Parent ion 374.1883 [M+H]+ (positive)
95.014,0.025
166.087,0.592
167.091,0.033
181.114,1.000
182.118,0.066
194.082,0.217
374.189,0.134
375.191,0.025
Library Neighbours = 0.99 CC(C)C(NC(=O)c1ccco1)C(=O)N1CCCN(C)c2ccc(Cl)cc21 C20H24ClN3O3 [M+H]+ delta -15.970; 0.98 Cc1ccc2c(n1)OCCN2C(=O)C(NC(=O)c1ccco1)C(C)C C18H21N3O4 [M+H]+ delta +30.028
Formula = C20H24FN3O3
Groups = amide; aniline nitrogen; benzene ring; furan; aryl fluoride
Smiles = C(C)(C)C(NC(=O)c1ccco1)C(=O)N1CCCN(C)c2ccc(F)cc21
Instrument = Bruker timsTOF Pro 2
Collision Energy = 20 eV
Ccs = 184.2
